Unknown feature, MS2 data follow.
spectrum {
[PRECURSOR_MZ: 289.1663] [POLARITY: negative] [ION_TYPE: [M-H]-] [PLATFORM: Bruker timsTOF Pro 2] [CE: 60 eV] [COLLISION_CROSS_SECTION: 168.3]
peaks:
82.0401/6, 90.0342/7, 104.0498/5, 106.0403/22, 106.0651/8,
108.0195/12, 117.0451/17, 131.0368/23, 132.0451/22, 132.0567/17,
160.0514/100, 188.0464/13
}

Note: [M-H]- assumed; M = 289.1663 + 1.0073 = 290.1736 Da.
10 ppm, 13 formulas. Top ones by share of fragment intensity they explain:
C10H23ClN8 +0.5 ppm, 73%
C15H22N4O2 -2.4 ppm, 100%
C8H22N10S -4.8 ppm, 69%
C12H23FN4O3 -6.3 ppm, 66%
Taking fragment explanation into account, C15H22N4O2 ranks highest (-2.4 ppm; RDBE 7).
Going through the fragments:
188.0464 C9H6N3O2-, loss of C6H15N
160.0514 C8H6N3O-, loss of C7H15NO
132.0567 C7H6N3-, loss of C8H15NO2
106.0651 C7H8N-, loss of C8H13N3O2
106.0403 C5H4N3-, loss of C10H17NO2
Everything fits c1(=O)c(CC(=O)NC(C)(CC)CC)c(C)[nH]c2ccnn12, a C15H22N4O2 molecule.
